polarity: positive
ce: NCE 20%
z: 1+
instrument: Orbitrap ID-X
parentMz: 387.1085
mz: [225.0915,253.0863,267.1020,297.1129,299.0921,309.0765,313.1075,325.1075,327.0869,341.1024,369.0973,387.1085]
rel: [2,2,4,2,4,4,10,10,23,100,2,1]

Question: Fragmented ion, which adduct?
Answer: [M+H]+
Question: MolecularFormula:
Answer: C20H18O8
Question: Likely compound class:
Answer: Benzenoids > Benzene and substituted derivatives > Biphenyls and derivatives
Question: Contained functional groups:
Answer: lactone; ketone; phenol; methoxy; benzene ring
Question: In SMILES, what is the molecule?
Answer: c1(-c2ccc(O)cc2)c(O)cc(C2=CC(=O)CC(OC)C(=O)O2)c(OC)c1O
